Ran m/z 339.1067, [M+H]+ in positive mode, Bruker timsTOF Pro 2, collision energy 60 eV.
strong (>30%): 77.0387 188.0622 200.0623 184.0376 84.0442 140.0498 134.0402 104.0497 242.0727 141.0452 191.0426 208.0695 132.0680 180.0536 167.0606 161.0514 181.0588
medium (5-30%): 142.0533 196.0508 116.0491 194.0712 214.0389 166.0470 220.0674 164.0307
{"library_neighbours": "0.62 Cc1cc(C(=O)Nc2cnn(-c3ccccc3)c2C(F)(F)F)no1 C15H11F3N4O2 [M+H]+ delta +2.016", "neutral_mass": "338.0991", "candidate_formulas": "C15H13F3N4O2 (+1.1 ppm), C11H22Cl2F2N2O3 (+5.5 ppm), C13H12F6N4 (+8.3 ppm), C11H9F3N10 (+9.0 ppm); 88 CHNOPSFCl formulas within 10 ppm", "formula": "C15H13F3N4O2", "diagnostic_ions": "77.0387 = phenyl", "smiles": "C(F)(F)(F)c1c(NC(=O)C2CNC(=O)C2)cnn1-c1ccccc1"}
